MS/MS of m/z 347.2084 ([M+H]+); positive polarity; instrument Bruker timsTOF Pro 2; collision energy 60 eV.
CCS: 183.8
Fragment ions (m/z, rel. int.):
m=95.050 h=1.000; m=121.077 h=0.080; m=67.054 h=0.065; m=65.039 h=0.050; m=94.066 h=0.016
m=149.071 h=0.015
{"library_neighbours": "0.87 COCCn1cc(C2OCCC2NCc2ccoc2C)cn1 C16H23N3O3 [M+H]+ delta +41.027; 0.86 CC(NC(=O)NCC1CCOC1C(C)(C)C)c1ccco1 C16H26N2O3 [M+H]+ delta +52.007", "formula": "C18H26N4O3", "fragments": "121.077 C7H9N2+, 95.050 C6H7O+, 67.054 C5H7+", "smiles": "COCCN1C(=O)CC(CNCc2occc2C)C1c1cnn(C)c1"}
